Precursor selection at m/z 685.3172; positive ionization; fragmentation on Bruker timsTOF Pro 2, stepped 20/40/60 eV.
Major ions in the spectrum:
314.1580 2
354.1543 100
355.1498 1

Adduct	[2M+Na]+
Neutral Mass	331.1644
Formula	C16H21N5O3
Fragments	354.1543 C16H21N5NaO3+
